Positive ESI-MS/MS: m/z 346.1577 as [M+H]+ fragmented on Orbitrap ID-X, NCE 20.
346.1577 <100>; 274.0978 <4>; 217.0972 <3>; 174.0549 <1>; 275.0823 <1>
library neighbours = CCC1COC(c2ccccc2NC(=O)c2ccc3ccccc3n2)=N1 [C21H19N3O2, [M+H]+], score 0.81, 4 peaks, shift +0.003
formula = C18H23N3O2S
